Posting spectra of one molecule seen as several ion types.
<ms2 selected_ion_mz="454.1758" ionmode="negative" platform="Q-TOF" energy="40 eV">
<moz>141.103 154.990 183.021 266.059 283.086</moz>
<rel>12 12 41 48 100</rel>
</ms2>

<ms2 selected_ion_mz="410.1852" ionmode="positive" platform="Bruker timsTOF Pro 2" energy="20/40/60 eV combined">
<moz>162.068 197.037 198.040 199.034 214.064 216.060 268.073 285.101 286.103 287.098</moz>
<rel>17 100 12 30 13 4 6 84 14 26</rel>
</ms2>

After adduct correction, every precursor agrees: 409.1776 from 454.1758 as [M+HCOO]-; 409.1779 from 410.1852 as [M+H]+.
Question: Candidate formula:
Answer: C20H28ClN3O4
Question: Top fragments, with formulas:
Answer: from the [M+HCOO]- precursor, 283.086 C13H16ClN2O3-; 266.059 C13H13ClNO3-; 154.990 C7H4ClO2-; 141.103 C7H13N2O-
Question: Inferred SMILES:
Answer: C(CNC(=O)NC1CCCCC1)C(=O)NCCc1cc(Cl)c2c(c1)OCCO2
